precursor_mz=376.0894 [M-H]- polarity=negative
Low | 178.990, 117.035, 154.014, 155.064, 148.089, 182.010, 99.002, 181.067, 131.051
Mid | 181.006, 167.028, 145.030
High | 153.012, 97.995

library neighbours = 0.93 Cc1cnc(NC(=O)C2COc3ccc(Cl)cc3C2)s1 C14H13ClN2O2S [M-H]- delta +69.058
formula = C18H20ClN3O2S
fragments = 181.006 C9H6ClO2-, 167.028 C9H8ClO-, 153.012 C6H5N2OS-, 145.030 C9H5O2-, 97.995 C3H2N2S-
name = 6-chloro-N-[5-(piperidin-4-yl)-1,3-thiazol-2-yl]-3,4-dihydro-2H-1-benzopyran-3-carboxamide
smiles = O=C(Nc1ncc(C2CCNCC2)s1)C1COc2ccc(Cl)cc2C1
instrument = Bruker timsTOF Pro 2
collision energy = 60 eV
ccs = 198.7
